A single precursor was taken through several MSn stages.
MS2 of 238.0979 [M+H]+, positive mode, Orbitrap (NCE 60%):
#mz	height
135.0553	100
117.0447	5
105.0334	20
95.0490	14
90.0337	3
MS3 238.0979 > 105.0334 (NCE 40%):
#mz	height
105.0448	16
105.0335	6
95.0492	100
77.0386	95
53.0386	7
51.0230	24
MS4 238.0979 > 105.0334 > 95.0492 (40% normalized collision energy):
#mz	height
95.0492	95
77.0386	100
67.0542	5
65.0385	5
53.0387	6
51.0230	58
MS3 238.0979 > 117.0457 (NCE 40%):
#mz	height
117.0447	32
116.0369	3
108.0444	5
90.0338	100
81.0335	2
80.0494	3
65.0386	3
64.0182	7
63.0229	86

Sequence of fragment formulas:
C14H12N3O+ -(C7H7N3)-> C7H5O+
C14H12N3O+ -(C7H7NO)-> C7H5N2+
- Neutral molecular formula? C14H11N3O
- What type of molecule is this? Pyrrolopyridines
- What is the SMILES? O=C(Nc1cc2cc[nH]c2cn1)c1ccccc1
- So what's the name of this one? OAC1
